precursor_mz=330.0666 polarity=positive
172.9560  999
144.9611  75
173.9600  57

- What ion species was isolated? [M+H]+
- Which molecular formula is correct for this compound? C15H17Cl2NO3
- Identify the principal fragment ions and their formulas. 172.9560 C7H3Cl2O+; 144.9611 C6H3Cl2+
- Inferred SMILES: O=C(O)CC1CCCN(C(=O)c2ccc(Cl)cc2Cl)CC1
- Can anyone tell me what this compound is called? 2-[1-(2,4-dichlorobenzoyl)azepan-4-yl]acetic acid
- Instrument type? Bruker timsTOF Pro 2
- Which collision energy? 40 eV
- CCS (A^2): 171.3
